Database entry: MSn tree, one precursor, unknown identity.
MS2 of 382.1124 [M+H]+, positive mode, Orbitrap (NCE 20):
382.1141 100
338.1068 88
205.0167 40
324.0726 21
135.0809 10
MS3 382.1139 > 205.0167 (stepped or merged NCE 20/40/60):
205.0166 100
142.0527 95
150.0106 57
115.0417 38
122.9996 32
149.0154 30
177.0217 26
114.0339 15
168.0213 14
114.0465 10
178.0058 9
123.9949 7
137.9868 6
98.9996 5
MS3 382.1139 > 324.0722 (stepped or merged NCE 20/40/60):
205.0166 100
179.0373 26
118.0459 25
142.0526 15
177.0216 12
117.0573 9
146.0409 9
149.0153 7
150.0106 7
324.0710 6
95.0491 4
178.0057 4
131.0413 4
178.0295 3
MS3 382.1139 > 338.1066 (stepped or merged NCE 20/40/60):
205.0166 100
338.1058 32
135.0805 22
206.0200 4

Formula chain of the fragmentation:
C19H18BClN3O3+ -(C9H12BNO2)-> C10H6ClN2O+
C19H18BClN3O3+ -(C3H6O)-> C16H12BClN3O2+
C19H18BClN3O3+ -(BHO2)-> C19H17ClN3O+
Q: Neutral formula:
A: C19H17BClN3O3
Q: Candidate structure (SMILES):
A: Clc1cc(-n2cccn2)ccc1C(=O)Nc1ccc2c(c1)B(O)OC2(C)C
